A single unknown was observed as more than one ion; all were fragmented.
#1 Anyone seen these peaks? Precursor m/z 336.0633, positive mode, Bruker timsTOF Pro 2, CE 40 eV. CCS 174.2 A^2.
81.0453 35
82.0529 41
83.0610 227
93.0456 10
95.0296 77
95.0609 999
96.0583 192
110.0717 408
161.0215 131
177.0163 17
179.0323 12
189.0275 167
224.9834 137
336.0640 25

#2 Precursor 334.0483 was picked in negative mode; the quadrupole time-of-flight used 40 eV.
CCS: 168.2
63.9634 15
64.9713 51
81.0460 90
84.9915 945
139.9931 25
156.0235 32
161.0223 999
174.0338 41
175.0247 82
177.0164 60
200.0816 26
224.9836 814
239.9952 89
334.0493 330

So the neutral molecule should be 335.0560 from 336.0633 as [M+H]+, 335.0556 from 334.0483 as [M-H]-.
Q: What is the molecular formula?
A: C12H12F3N3O3S
Q: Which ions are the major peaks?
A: from the [M-H]- precursor, 239.9952 C7H5F3NO3S-; 224.9836 C7H4F3O3S-; 161.0223 C7H4F3O-; 84.9915 CF3O-; 81.0460 C4H5N2-
Q: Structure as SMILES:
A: Cn1nccc1CNS(=O)(=O)c1ccc(OC(F)(F)F)cc1
